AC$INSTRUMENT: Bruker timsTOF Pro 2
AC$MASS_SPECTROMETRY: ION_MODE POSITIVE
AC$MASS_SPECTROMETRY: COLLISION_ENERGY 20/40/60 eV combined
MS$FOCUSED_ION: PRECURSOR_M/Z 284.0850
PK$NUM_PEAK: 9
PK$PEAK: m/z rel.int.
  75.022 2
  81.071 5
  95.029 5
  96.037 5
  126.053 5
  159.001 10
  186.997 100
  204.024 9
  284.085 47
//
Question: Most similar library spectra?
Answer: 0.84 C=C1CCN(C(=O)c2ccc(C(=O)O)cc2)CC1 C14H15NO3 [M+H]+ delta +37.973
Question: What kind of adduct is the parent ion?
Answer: [M+H-H2O]+
Question: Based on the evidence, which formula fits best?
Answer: C14H17ClFNO3
Question: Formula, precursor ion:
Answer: C14H16ClFNO2+
Question: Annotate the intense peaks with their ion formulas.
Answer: 186.997 C8H5ClFO2+, 159.001 C7H5ClFO+, 96.037 C6H5F+
Question: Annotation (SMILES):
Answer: COc1cc(Cl)c(F)c(C(=O)NCC2CCCC2O)c1
